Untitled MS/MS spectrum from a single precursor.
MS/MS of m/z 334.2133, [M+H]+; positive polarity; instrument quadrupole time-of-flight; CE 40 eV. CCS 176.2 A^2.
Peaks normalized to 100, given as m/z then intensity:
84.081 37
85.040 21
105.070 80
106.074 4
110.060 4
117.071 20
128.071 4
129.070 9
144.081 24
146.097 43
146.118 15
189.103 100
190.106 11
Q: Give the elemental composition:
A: C18H27N3O3
Q: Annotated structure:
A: O=C(NCC1Cc2ccccc2CN1)N1CCC(OCCO)CC1
